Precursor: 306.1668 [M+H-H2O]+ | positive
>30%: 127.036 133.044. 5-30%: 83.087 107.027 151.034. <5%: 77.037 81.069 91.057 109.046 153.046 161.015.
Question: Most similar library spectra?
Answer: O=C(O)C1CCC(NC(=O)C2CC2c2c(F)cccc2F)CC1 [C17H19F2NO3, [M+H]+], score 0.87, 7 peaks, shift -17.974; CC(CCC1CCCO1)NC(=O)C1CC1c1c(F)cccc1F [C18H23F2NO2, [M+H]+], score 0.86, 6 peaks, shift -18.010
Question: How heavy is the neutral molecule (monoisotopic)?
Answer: 323.1697
Question: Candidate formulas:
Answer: C11H23F2N7S (-0.9 ppm), C18H23F2NO2 (+1.2 ppm), C13H24ClF2N5 (+3.9 ppm), C15H30ClNO2S (+4.7 ppm); 26 CHNOPSFCl formulas within 10 ppm
Question: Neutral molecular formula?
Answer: C18H23F2NO2
Question: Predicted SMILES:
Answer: O=C(NCC1(CO)CCCCC1)C1CC1c1c(F)cccc1F
Question: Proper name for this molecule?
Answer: 2-(2,6-difluorophenyl)-N-{[1-(hydroxymethyl)cyclohexyl]methyl}cyclopropane-1-carboxamide
Question: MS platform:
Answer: Bruker timsTOF Pro 2
Question: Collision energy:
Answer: 60 eV
Question: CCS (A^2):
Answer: 172.8
